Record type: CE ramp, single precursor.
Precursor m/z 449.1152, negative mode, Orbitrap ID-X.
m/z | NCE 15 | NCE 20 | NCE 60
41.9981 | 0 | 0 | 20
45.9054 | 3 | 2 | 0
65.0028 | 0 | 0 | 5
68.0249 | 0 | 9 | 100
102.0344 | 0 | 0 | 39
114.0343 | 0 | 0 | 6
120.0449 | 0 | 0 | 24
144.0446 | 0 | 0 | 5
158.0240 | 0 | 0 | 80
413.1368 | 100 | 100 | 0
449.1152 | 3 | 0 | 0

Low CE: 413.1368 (C22H17N6O3-) most intense. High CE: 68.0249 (C2H2N3-) most intense.
Question: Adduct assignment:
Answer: [M+Cl]-
Question: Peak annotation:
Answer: 413.1368 C22H17N6O3-; 102.0344 C7H4N-; 68.0249 C2H2N3-; 41.9981 CNO-
Question: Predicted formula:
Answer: C22H18N6O3
Question: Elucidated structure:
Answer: Cc1noc2nc(-c3ccco3)cc(C(=O)NCc3ccccc3Cn3cncn3)c12
